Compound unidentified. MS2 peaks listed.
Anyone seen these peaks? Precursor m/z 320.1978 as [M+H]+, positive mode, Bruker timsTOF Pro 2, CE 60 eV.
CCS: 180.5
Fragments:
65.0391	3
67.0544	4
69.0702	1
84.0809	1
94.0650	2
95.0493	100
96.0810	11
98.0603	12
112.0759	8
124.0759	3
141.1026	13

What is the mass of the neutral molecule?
319.1896
Precursor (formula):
C17H26N3O3+
Major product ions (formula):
141.1026 C7H13N2O+, 112.0759 C6H10NO+, 98.0603 C5H8NO+, 96.0810 C6H10N+, 95.0493 C6H7O+
Give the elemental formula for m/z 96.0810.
C6H10N+
Formula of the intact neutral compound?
C17H25N3O3
Please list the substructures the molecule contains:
amide, tertiary amine, piperidine, furan
Assigned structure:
Cc1ccc(CN(C(=O)CN2CCC(C(N)=O)CC2)C2CC2)o1
